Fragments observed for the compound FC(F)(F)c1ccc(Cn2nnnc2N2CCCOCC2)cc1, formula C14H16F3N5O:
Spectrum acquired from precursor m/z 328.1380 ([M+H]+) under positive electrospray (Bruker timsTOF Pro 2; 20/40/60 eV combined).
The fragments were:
109.0452 258 C7H6F+
119.0296 34 C8H4F+
127.0871 79
139.0357 28 C8H5F2+
159.0423 999 C8H6F3+
284.1124 32 C12H13F3N5+
285.1220 51
300.1093 110 C12H13F3N5O+
328.1386 537 C14H17F3N5O+
CCS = 171.1
